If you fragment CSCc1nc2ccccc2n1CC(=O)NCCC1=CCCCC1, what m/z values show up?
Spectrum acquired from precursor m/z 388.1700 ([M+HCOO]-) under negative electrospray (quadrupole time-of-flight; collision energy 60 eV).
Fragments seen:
strong (>30%): 130.054 161.018
medium (5-30%): 131.062 145.077 176.040
weak (<5%): 143.062 145.073 176.045
